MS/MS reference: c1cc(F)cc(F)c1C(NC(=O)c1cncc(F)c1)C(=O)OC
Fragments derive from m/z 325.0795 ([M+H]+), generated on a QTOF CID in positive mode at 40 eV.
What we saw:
(96.0254, 7) (98.0409, 7) (126.0358, 14) (151.0313, 100) (157.0469, 6) (222.0529, 14) (245.0525, 15)[C13H7F2N2O+] (265.0587, 45)[C13H8F3N2O+]
Collision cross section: 178.4
